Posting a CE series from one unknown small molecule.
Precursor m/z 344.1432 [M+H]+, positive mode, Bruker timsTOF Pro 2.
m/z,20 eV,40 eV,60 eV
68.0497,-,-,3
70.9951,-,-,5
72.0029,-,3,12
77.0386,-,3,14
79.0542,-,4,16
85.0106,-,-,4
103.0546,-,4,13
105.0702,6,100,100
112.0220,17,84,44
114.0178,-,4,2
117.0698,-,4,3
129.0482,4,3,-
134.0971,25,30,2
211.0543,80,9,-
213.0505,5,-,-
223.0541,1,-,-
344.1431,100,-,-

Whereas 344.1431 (C18H22N3O2S+) is the most intense fragment under gentle conditions, 105.0702 (C8H9+) prevails under harsh ones.
fragments	134.0971 C9H12N+; 112.0220 C5H6NS+; 105.0702 C8H9+; 103.0546 C8H7+; 79.0542 C6H7+; 77.0386 C6H5+
formula	C18H21N3O2S
smiles	Cc1csc(CNC(=O)C2CC(=O)N(CCc3ccccc3)C2)n1
